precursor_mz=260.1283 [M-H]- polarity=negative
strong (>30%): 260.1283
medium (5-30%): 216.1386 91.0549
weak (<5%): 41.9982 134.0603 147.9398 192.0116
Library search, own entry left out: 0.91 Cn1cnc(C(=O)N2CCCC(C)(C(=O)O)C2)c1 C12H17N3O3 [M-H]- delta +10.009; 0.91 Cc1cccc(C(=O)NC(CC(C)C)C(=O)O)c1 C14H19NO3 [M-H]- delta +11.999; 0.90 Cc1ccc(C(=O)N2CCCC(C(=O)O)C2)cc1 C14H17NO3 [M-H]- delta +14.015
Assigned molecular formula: C15H19NO3
Assign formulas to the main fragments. 216.1386 C14H18NO-; 91.0549 C7H7-
SMILES: Cc1ccccc1C(=O)NC1(C(=O)O)CCCCC1
MS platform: Orbitrap ID-X
Which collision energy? stepped or merged NCE 20/30/45/60
